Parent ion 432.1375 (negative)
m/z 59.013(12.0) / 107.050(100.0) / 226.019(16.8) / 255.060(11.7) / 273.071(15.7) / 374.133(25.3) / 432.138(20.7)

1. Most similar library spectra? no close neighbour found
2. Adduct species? [M-H]-
3. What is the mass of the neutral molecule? 433.1460
4. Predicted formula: C24H23N3O3S
5. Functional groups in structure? amide, lactam, benzene ring, pyridine
6. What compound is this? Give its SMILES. CCN1C(=O)c2cccnc2Sc2cc(CNC(=O)COc3cccc(C)c3)ccc21
7. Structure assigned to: N-[(6-ETHYL-5-OXO-5,6-DIHYDROPYRIDO[2,3-B][1,5]BENZOTHIAZEPIN-9-YL)METHYL]-2-(3-METHYLPHENOXY)ACETAMIDE
8. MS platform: Orbitrap ID-X
9. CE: merged NCE 20/30/60
